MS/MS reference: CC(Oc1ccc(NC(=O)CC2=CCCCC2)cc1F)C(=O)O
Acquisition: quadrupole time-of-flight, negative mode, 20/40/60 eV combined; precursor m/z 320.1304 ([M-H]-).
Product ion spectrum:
mass	abundance [%]	assignment
125.0283	25	C6H4FNO-
150.0560	2	C8H8NO2-
152.0152	3	C7H3FNO2-
248.1099	100	C14H15FNO2-
272.1294	11	C16H18NO3-
300.1233	2	C17H18NO4-
Ion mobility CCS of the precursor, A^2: 199.2
